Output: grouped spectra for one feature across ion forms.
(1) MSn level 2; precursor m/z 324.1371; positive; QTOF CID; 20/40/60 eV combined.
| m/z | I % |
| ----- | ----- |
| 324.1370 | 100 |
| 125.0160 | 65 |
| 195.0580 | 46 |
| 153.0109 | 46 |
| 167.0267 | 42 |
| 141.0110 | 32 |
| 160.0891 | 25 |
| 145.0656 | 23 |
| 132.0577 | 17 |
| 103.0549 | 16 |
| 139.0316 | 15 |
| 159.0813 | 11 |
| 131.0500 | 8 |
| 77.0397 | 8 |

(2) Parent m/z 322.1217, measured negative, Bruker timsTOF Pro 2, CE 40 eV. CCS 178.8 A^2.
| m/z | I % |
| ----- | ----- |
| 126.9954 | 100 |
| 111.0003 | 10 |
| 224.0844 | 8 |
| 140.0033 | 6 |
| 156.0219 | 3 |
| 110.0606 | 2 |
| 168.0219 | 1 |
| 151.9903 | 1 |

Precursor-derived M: 323.1298 from 324.1371 as [M+H]+; 323.1290 from 322.1217 as [M-H]-.
1. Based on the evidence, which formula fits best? C17H22ClNO3
2. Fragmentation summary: from the [M-H]- precursor, 224.0844 C12H15ClNO-; 156.0219 C7H7ClNO-; 140.0033 C7H5ClO-; 126.9954 C6H4ClO-; 111.0003 C6H4Cl-
3. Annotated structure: O=C(O)CC1CCCN1Cc1cc(Cl)ccc1OCC1CC1
4. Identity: 2-(1-{[5-chloro-2-(cyclopropylmethoxy)phenyl]methyl}pyrrolidin-2-yl)acetic acid
